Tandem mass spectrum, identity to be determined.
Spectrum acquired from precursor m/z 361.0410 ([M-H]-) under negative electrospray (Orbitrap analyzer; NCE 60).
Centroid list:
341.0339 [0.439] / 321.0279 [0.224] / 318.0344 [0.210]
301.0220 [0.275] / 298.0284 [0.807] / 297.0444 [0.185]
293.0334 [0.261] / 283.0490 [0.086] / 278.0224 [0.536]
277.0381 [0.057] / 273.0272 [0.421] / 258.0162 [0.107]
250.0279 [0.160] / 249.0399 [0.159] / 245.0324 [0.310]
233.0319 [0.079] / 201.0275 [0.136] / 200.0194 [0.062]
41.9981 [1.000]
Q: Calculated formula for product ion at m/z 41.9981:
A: CNO-
Q: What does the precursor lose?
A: FH (hydrogen fluoride) to 341.0339
Q: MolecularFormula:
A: C15H8F6N2O2
Q: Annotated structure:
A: O=c1[nH]c2cc(C(F)(F)F)ccc2n1-c1cc(C(F)(F)F)ccc1O
